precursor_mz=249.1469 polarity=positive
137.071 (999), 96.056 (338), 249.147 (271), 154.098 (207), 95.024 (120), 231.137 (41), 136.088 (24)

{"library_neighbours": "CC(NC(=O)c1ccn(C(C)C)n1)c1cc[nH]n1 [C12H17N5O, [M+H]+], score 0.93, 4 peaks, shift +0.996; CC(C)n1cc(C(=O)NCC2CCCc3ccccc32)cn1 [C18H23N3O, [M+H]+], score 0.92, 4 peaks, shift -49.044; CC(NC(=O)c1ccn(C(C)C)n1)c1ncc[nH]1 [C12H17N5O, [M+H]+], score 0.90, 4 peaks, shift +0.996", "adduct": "[M+H]+", "formula": "C11H16N6O", "fragments": "231.137 C11H15N6+; 154.098 C7H12N3O+; 137.071 C7H9N2O+; 96.056 C4H6N3+; 95.024 C4H3N2O+", "groups": "amide; pyrazole", "smiles": "CC(NC(=O)c1ccn(C(C)C)n1)c1nc[nH]n1", "name": "1-(propan-2-yl)-N-[1-(1H-1,2,4-triazol-3-yl)ethyl]-1H-pyrazole-3-carboxamide", "instrument": "Bruker timsTOF Pro 2", "collision_energy": "20 eV", "ccs": "159.3"}
